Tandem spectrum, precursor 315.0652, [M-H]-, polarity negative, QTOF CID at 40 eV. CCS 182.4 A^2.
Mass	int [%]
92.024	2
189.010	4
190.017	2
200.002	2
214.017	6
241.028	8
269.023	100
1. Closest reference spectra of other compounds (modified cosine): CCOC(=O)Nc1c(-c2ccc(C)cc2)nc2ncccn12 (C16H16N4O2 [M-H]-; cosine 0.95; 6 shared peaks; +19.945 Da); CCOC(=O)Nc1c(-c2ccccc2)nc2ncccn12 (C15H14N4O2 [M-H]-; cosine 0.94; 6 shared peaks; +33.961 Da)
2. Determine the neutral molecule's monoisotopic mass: 316.0727
3. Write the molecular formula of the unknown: C15H13ClN4O2
4. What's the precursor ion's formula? C15H12ClN4O2-
5. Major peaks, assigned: 269.023 C13H6ClN4O-, 241.028 C12H6ClN4-
6. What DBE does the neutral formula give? 11
7. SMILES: CCOC(=O)Nc1c(-c2ccc(Cl)cc2)nc2ncccn12
8. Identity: ethyl N-[2-(4-chlorophenyl)imidazo[1,2-a]pyrimidin-3-yl]carbamate
